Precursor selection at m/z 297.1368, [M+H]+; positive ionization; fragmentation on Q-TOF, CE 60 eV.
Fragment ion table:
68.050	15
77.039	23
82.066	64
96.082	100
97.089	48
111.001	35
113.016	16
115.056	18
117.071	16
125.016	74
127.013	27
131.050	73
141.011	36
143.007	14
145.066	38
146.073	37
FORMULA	C15H21ClN2O2
NAME	3-[4-(2-chlorophenoxy)piperidin-1-yl]-N-methylpropanamide
SMILES	CNC(=O)CCN1CCC(Oc2ccccc2Cl)CC1
